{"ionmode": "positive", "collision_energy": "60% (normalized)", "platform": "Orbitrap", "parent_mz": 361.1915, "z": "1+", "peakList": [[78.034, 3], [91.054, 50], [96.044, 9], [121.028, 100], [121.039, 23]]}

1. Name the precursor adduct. [M+H]+
2. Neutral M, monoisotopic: 360.1838
3. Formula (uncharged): C23H24N2O2
4. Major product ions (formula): 121.039 C6H5N2O+; 121.028 C7H5O2+; 91.054 C7H7+
5. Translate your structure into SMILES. CC(C)COc1ccc(C(=O)N(Cc2ccccc2)c2ccccn2)cc1
6. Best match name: N-benzyl-4-(2-methylpropoxy)-N-(pyridin-2-yl)benzamide
